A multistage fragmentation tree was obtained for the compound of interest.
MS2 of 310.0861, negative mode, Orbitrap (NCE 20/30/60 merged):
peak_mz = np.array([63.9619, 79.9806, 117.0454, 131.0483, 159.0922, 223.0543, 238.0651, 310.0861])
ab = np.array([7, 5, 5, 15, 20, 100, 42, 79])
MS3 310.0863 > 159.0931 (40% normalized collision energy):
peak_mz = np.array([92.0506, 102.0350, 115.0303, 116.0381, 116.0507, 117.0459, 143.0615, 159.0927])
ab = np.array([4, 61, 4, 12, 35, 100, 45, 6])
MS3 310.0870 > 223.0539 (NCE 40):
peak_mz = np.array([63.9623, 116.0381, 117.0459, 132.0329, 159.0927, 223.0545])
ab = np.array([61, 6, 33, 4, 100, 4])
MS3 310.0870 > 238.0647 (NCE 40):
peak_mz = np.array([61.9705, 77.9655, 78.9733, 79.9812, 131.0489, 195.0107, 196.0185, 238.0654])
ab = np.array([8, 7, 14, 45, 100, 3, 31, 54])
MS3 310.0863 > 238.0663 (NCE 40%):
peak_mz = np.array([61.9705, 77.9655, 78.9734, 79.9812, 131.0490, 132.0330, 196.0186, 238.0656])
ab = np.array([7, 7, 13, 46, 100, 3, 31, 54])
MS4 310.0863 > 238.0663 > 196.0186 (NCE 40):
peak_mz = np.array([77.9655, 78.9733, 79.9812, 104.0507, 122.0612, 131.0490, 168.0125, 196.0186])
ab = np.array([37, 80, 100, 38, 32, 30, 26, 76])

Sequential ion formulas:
C13H16N3O4S- -(C3H5NO4S)-> C10H11N2-
C13H16N3O4S- -(C3H5NO2)-> C10H11N2O2S-
C13H16N3O4S- -(C3H4O2)-> C10H12N3O2S- -(C3H6)-> C7H6N3O2S-
ADDUCT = [M-H]-
FORMULA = C13H17N3O4S
SMILES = CC(NS(=O)(=O)c1ccc2c(cnn2C(C)C)c1)C(=O)O
